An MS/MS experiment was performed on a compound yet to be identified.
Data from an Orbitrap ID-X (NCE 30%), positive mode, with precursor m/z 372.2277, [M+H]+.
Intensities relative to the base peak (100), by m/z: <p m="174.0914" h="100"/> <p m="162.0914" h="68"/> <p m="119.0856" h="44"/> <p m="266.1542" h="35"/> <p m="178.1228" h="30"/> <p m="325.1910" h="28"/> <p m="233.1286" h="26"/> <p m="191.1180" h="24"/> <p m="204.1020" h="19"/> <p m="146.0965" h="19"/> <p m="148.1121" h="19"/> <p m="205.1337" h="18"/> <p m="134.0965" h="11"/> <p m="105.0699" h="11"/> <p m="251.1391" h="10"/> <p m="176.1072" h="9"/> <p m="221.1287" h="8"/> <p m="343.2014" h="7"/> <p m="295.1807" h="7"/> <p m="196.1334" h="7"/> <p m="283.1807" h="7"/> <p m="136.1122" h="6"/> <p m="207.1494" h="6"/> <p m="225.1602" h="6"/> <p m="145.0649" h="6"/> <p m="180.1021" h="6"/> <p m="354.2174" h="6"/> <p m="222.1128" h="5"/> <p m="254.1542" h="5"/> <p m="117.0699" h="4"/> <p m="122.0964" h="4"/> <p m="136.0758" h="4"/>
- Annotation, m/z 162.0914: C10H12NO+
- Which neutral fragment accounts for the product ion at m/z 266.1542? C3H10N2O2
- Formula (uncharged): C21H29N3O3
- Can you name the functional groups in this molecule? amide; secondary amine; benzene ring; piperidine
- What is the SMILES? CC(=O)NCC12CC(C(=O)NCCc3ccccc3)(C1)C1(CCNCC1)O2
